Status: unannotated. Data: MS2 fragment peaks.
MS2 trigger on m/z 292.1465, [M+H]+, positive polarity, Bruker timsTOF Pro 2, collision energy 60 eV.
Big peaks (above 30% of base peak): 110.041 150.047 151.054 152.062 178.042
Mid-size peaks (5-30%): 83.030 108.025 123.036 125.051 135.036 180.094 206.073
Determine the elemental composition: C15H18FN3O2
Which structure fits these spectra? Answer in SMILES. CCn1c(NC(=O)C2CCOC2C)nc2cc(F)ccc21
